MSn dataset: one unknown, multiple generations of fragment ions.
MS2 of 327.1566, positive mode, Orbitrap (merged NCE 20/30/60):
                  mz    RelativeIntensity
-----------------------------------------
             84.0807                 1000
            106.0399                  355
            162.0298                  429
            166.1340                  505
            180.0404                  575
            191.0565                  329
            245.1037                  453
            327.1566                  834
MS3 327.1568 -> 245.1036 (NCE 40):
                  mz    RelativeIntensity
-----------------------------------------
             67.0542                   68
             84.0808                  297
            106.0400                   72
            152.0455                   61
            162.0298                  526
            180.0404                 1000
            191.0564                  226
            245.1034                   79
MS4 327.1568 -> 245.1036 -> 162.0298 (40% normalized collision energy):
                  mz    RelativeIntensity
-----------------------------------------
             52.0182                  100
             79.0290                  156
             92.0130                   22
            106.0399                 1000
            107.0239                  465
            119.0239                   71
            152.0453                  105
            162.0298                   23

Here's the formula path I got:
C16H19N6O2+ -(C4H6N2)-> C12H13N4O2+ -(C5H9N)-> C7H4N3O2+
PRECURSOR_TYPE: [M+H]+. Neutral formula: C16H18N6O2. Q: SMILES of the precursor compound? Cc1cnn(C2CCN(C(=O)c3ccnc4[nH]c(=O)[nH]c34)CC2)c1.
